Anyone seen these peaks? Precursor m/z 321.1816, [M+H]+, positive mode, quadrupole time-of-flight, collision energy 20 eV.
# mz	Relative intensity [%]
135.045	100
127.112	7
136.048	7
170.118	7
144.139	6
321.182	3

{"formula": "C17H24N2O4", "groups": "urea, benzene ring", "smiles": "O=C(NCCCC1CCCCO1)NCc1ccc2c(c1)OCO2"}
